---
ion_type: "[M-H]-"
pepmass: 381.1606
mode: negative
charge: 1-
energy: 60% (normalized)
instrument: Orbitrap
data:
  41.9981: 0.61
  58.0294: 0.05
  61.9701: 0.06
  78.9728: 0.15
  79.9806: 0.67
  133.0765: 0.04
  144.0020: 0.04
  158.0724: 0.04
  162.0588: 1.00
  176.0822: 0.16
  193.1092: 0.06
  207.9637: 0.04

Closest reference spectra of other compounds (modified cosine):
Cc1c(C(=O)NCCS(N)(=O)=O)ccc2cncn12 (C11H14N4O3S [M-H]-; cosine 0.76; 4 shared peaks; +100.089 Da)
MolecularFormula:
C17H26N4O4S
Major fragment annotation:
162.0588 C6H12NO2S-; 79.9806 H2NO2S-; 41.9981 CNO-
Q: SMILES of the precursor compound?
CC(=O)NCC1CCn2ncc(C(=O)NS(=O)(=O)C3CCCCC3)c2C1
